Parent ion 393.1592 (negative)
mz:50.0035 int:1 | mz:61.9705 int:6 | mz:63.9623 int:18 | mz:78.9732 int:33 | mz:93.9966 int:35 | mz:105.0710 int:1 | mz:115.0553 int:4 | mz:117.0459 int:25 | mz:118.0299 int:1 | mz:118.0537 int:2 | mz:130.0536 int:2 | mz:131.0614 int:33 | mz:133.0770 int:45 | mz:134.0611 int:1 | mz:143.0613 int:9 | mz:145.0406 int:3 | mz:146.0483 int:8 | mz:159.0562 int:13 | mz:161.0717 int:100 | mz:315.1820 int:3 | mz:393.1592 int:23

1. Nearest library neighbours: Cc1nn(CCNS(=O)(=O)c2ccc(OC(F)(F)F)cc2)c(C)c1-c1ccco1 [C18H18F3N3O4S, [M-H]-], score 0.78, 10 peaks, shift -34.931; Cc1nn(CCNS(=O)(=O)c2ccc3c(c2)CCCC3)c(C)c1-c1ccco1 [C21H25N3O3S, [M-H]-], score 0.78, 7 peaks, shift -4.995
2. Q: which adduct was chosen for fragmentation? [M-H]-
3. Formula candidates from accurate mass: C18H26N4O4S (-2.5 ppm), C14H28F2O10 (+3.6 ppm), C13H29F2N2O7P (-4.0 ppm), C11H26N10O2S2 (-4.3 ppm), C15H27ClF4N2O3 (+4.7 ppm); 57 CHNOPSFCl formulas within 5 ppm
4. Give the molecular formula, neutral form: C18H26N4O4S
5. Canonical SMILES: c1(-c2ccco2)c(C)nn(CCNC(=O)C2CCN(S(C)(=O)=O)CC2)c1C
6. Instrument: Orbitrap ID-X, MSn scans merged into one pseudo-MS2
7. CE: merged NCE 20/30/40/60
